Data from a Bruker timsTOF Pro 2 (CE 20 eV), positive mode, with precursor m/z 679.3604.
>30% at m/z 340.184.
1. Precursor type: [2M+H]+
2. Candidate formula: C17H23F2N3O2
3. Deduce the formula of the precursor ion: C34H47F4N6O4+
